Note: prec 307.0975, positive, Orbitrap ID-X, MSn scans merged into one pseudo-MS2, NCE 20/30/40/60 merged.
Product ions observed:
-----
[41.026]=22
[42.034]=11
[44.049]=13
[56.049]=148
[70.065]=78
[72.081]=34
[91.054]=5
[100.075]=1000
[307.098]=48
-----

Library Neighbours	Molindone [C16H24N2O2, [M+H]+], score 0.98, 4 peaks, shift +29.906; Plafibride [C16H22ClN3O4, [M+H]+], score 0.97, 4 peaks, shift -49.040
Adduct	[M+H]+
Neutral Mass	306.0899
Candidate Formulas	C12H14N6O2S (+1.1 ppm), C8H17ClF2N4O4 (-1.4 ppm), C11H18F4O3S (-3.4 ppm); 30 CHNOPSFCl formulas within 5 ppm
Formula	C12H14N6O2S
Fragments	100.075 C5H10NO+, 70.065 C4H8N+, 56.049 C3H6N+
Diagnostic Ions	100.075 = methylene-morpholinium
Groups	tertiary amine, morpholine
Smiles	Cc1cc(-c2nn3c(CN4CCOCC4)nnc3s2)no1
